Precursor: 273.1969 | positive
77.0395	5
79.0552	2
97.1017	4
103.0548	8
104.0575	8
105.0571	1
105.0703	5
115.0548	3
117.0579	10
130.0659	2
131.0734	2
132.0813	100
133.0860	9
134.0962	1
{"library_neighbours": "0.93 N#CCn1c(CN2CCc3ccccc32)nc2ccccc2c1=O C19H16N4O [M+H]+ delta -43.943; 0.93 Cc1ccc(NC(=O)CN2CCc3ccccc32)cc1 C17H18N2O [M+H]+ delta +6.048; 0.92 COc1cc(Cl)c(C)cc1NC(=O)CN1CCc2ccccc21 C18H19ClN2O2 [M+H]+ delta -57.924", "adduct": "[M+H-CH3OH]+", "neutral_mass": "304.2151", "candidate_formulas": "C11H28N8S (+0.2 ppm), C18H28N2O2 (+2.5 ppm), C13H26F2N6 (-9.4 ppm); 9 CHNOPSFCl formulas within 10 ppm", "formula": "C18H28N2O2", "fragments": "132.0813 C9H10N+, 117.0579 C8H7N+, 103.0548 C8H7+", "smiles": "N(C(=O)CNc1cccc(C(C)OC)c1)C1CCCCC1C", "instrument": "Bruker timsTOF Pro 2", "collision_energy": "40 eV", "ccs": "178.9"}
